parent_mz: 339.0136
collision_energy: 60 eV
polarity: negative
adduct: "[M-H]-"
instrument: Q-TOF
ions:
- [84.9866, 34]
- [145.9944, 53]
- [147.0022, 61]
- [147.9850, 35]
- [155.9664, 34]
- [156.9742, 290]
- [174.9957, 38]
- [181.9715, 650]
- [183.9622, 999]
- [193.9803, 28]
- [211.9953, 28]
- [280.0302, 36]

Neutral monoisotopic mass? 340.0219
Report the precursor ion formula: C13H12ClN4OS2-
Peak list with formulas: 183.9622 C7H3ClNOS-, 174.9957 C10H4ClO-, 155.9664 C6H3ClNS-, 147.9850 C7H2NOS-, 84.9866 C2HN2S-
Give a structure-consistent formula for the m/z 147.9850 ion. C7H2NOS-
Which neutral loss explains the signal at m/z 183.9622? C6H9N3S
Anyone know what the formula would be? C13H13ClN4OS2
Rings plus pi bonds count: 9
Structural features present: amide, secondary amine, benzene ring, pyrrolidine, aryl chloride
Compound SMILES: O=C(Nc1ccc(Sc2nncs2)c(Cl)c1)C1CCNC1
